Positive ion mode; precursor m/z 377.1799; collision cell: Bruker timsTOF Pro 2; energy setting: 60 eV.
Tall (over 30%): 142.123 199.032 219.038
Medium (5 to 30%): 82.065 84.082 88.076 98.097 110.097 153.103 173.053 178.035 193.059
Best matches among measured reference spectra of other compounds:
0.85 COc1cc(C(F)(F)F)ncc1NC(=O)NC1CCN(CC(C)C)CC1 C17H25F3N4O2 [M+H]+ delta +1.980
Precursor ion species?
[M+H]+
Possible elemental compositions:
C16H23F3N4O3 (+1.1 ppm), C12H25N8O4P (-2.7 ppm), C10H26ClFN8O4 (-6.2 ppm), C11H30ClN6O4P (-7.6 ppm); 88 CHNOPSFCl formulas within 10 ppm
Neutral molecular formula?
C16H23F3N4O3
Exercise: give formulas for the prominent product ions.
219.038 C8H6F3N2O2+; 199.032 C8H5F2N2O2+; 178.035 C6H5F3N2O+; 142.123 C8H16NO+; 110.097 C7H12N+; 98.097 C6H12N+; 88.076 C4H10NO+; 84.082 C5H10N+
Proposed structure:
COCCN1CCC(NC(=O)Nc2cnc(C(F)(F)F)cc2OC)CC1
Which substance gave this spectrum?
1-[4-methoxy-6-(trifluoromethyl)pyridin-3-yl]-3-[1-(2-methoxyethyl)piperidin-4-yl]urea
